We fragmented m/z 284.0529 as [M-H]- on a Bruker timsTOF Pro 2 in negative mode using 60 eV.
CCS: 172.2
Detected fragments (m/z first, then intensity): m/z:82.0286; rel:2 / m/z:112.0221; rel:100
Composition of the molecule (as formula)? C11H15N3O2S2. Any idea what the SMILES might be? CCc1ncc(S(=O)(=O)NC2(C#N)CC2(C)C)s1.
